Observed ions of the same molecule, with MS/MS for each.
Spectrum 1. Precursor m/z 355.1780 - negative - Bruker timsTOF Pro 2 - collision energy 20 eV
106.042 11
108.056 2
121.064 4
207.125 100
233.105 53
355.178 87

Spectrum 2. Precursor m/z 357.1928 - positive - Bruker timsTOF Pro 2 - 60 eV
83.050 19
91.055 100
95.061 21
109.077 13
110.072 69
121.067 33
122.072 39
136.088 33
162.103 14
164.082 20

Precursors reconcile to 356.1853 from 355.1780 as [M-H]-, 356.1855 from 357.1928 as [M+H]+.
1. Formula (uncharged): C19H24N4O3
2. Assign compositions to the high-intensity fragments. from the [M+H]+ precursor, 136.088 C7H10N3+; 122.072 C6H8N3+; 121.067 C8H9O+; 110.072 C5H8N3+; 91.055 C7H7+
3. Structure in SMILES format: COc1ccccc1CC(=O)NC1CCOCC1Nc1ccnc(C)n1
